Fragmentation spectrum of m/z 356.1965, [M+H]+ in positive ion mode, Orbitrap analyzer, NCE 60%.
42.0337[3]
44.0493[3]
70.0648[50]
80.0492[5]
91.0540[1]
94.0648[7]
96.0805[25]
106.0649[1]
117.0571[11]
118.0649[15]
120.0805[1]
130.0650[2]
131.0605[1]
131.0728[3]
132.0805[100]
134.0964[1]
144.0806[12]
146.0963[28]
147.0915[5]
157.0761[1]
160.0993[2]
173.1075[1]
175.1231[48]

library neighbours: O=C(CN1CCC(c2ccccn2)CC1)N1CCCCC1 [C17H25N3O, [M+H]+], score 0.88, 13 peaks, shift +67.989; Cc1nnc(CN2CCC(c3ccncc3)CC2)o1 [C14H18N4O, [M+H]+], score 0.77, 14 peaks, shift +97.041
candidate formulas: C20H25N3O3 (-1.0 ppm), C16H29F3NO2P (+1.2 ppm), C20H28ClF2N (+3.9 ppm); 20 CHNOPSFCl formulas within 5 ppm
formula: C20H25N3O3
rdbe: 10
smiles: COc1ccc(NC(=O)CN2CCC(c3ccccn3)CC2)cc1OC
